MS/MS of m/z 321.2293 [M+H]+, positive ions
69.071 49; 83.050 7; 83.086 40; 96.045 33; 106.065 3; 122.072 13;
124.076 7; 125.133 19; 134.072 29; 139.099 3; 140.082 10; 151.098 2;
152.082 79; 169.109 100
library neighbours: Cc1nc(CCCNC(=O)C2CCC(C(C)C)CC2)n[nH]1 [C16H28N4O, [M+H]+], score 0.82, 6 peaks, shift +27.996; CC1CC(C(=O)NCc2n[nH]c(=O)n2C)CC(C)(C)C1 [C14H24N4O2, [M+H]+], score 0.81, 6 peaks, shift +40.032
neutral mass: 320.2212
candidate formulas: C10H28N10S (+0.3 ppm), C14H29FN4O3 (-1.1 ppm), C17H28N4O2 (+2.5 ppm); 11 CHNOPSFCl formulas within 10 ppm
formula: C17H28N4O2
fragments: 169.109 C7H13N4O+, 152.082 C7H10N3O+, 69.071 C5H9+
smiles: C1CCOC1c1nnc(CNC(=O)C2CC(C)CC(C)(C)C2)[nH]1
instrument: Bruker timsTOF Pro 2
collision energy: 40 eV
ccs: 188.3
